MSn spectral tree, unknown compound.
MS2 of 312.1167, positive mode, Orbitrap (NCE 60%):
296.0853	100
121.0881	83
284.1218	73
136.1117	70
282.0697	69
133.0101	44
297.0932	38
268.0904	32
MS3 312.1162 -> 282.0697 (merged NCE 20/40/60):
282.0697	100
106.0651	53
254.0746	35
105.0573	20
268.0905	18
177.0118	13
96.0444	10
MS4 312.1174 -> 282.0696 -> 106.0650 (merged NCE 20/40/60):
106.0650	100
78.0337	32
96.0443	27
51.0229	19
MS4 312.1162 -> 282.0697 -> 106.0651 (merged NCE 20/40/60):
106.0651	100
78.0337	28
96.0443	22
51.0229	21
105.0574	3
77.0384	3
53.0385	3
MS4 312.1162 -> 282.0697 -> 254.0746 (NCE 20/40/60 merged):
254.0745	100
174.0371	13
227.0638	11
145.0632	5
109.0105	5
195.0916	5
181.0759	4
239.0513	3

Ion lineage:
C17H18N3OS+ -(C2H6)-> C15H12N3OS+ -(CO)-> C14H12N3S+
Give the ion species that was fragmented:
[M+H]+
Which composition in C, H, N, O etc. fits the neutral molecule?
C17H17N3OS
Structure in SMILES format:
c1(C(C)(C)C)cc(C(=O)Nc2nc3ccccc3s2)ccn1
What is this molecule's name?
N-(1,3-benzothiazol-2-yl)-2-tert-butylpyridine-4-carboxamide
